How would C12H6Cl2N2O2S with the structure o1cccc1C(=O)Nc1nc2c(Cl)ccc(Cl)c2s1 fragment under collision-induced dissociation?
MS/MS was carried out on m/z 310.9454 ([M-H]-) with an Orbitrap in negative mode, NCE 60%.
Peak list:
intense [30-100%]	57.9753	67.0185 [C4H3O-]	216.9401 [C7H3Cl2N2S-]
moderate [5-30%]	41.9981 [CNO-]	49.0079 [C4H-]	201.9292 [C7H2Cl2NS-]	215.9323 [C7H2Cl2N2S-]	217.9242
